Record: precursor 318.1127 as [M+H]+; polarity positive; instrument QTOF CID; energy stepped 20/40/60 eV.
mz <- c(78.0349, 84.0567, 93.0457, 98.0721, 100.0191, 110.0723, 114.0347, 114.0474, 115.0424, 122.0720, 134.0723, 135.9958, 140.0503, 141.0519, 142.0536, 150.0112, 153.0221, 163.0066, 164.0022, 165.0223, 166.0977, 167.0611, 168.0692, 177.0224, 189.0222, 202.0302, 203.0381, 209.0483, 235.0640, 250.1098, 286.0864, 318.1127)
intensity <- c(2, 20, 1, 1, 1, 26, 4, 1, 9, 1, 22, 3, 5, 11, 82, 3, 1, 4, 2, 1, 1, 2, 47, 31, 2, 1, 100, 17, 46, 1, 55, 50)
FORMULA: C15H16ClN5O
FRAGMENTS: 286.0864 C14H13ClN5+, 235.0640 C12H12ClN2O+, 203.0381 C11H8ClN2+
NEUTRAL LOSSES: CH4O (methanol) to 286.0864
RDBE: 10
GROUPS: methoxy, aniline nitrogen, nitrile, benzene ring, pyrrolidine, aryl chloride
SMILES: COC1CC(c2nc(C)n[nH]2)N(c2ccc(C#N)c(Cl)c2)C1
